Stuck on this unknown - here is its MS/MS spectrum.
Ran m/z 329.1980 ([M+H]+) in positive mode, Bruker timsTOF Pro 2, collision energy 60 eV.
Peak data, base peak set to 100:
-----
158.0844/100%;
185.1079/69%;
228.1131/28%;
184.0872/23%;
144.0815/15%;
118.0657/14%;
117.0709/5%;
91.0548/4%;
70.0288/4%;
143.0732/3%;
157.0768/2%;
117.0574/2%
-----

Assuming [M+H]+, what neutral mass results? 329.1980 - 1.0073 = 328.1907 Da.
Candidate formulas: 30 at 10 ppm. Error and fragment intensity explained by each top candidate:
C18H24N4O2 +2.4 ppm, 100%
C11H21FN10O +7.1 ppm, 90%
C23H24N2 -9.8 ppm, 79%
C18H24N4O2 is favoured by the fragmentation data (+2.4 ppm; RDBE 9).
My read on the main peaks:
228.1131 C13H14N3O+, loss of C5H11NO
185.1079 C12H13N2+, loss of C6H12N2O2
184.0872 C11H10N3+, loss of C7H15NO2
158.0844 C10H10N2+, loss of C8H15N2O2
118.0657 C8H8N+, loss of C10H17N3O2
91.0548 C7H7+, loss of C11H18N4O2; benzyl/tropylium
70.0288 C3H4NO+, loss of C15H21N3O
Our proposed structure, Cc1nccn1-c1ccc(C(C)NC(=O)N2CCCC2CO)cc1, matches the formula C18H24N4O2.
